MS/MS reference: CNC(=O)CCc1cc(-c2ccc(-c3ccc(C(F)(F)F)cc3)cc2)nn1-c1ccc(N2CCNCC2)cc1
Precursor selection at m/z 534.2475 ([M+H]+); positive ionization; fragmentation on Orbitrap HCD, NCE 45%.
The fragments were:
135.091: 15.9 <C8H11N2+>
171.092: 8.9
213.102: 30.1 <C13H13N2O+>
214.098: 15.3
214.134: 17.3
239.118: 9.7
247.073: 46.2
256.144: 22.1
257.140: 100.0 <C14H17N4O+>
461.197: 10.4 <C27H24F3N4+>
503.206: 38.3 <C29H26F3N4O+>
534.248: 25.6 <C30H31F3N5O+>
